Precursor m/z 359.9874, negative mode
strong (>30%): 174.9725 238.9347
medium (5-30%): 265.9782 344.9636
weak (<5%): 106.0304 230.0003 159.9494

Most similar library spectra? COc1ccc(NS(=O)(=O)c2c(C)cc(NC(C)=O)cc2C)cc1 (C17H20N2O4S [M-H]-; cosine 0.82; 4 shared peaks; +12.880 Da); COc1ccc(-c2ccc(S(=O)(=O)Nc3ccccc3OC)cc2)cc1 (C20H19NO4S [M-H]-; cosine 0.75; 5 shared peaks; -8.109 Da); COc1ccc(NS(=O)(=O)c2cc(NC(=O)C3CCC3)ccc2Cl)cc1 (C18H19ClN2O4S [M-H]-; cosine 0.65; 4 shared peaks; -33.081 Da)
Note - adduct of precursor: [M-H]-
Neutral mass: 360.9942
Elemental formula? C14H13Cl2NO4S
What's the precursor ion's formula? C14H12Cl2NO4S-
Can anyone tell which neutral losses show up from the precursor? CH3 (a methyl radical) to 344.9636
Which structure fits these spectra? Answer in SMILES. COc1ccc(NS(=O)(=O)c2cc(Cl)c(OC)cc2Cl)cc1
What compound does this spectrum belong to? 2,5-dichloro-4-methoxy-N-(4-methoxyphenyl)benzene-1-sulfonamide
Which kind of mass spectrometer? Bruker timsTOF Pro 2
Which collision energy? 40 eV
CCS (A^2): 178.1
